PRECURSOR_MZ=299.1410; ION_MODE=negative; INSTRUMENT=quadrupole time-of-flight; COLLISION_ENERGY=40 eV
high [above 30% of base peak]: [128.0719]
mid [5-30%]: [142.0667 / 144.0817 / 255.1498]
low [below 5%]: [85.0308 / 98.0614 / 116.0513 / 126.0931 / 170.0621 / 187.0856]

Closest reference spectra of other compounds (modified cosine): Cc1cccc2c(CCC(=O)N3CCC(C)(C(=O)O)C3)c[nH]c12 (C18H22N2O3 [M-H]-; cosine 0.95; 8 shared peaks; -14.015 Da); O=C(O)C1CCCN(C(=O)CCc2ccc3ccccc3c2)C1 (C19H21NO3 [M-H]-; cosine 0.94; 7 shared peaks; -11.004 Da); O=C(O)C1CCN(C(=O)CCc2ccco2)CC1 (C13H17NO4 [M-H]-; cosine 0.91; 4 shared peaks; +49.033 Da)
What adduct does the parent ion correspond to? [M-H]-
Exact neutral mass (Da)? 300.1474
MolecularFormula: C17H20N2O3
Any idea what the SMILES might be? C1CC(C)(C(=O)O)CN1C(=O)CCc1c[nH]c2ccccc12
